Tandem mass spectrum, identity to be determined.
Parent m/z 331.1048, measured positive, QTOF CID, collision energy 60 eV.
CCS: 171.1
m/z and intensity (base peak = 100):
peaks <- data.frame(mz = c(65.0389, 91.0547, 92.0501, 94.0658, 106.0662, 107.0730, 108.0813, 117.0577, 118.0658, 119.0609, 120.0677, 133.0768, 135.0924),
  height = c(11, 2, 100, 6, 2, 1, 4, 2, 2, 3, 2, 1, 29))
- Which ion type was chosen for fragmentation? [M+H]+
- If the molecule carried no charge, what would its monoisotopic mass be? 330.0973
- Which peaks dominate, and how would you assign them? 135.0924 C8H11N2+; 119.0609 C7H7N2+; 94.0658 C6H8N+; 92.0501 C6H6N+
- Determine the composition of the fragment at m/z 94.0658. C6H8N+
- Best-fit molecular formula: C16H18N4S2
- Double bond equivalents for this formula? 10
- Which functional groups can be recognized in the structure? secondary amine; aniline nitrogen; pyridine; thiophene; thiazole
- Tentative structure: CN(C)c1ncccc1CNCc1csc(-c2cccs2)n1
- Which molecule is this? N,N-dimethyl-3-[({[2-(thiophen-2-yl)-1,3-thiazol-4-yl]methyl}amino)methyl]pyridin-2-amine
